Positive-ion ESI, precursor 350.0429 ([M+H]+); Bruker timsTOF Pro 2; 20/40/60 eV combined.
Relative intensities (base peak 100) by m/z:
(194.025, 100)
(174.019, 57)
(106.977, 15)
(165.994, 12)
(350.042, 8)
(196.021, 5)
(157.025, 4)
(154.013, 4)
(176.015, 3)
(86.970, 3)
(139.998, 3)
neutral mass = 349.0344
precursor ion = C12H11F3N3O4S+
fragments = 157.025 C5H5N2O4+
formula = C12H10F3N3O4S
rdbe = 8
groups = amide; nitro; furan; thiazole; trifluoromethyl
smiles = CCC(NC(=O)c1ccc([N+](=O)[O-])o1)c1nc(C(F)(F)F)cs1
